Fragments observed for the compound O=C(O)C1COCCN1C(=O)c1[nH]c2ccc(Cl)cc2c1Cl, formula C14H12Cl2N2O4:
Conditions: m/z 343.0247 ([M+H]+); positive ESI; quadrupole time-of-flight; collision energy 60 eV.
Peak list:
s [> 30 %]: [183.9715 156.9609]
m [5–30 %]: [211.9679]
w [≤ 5 %]: [86.0606]
Collision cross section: 173.5
